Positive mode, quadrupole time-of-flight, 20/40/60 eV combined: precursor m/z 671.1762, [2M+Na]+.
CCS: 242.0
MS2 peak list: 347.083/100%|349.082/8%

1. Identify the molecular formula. C18H16N2O2S
